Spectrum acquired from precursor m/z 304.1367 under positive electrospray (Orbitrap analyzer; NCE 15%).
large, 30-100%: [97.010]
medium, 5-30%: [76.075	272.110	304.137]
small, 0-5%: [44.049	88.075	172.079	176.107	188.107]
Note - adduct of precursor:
[M+H]+
Proposed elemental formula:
C17H21NO2S
Molecular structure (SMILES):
COCCN(Cc1ccsc1)C(=O)CCc1ccccc1
